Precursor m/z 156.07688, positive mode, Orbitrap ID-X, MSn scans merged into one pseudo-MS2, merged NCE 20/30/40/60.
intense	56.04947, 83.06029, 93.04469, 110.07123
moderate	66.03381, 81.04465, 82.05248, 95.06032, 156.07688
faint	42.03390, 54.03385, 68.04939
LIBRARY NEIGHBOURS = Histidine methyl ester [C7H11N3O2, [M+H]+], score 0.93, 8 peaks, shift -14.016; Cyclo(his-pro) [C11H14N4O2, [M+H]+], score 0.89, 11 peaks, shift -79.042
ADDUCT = [M+H]+
NEUTRAL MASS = 155.0695
FORMULA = C6H9N3O2
NP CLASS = Amino acids and Peptides / Small peptides / Aminoacids
SMILES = NC(Cc1cnc[nH]1)C(=O)O
NAME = L-histidine
REPORTED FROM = Caenorhabditis elegans, Phaseolus vulgaris and others
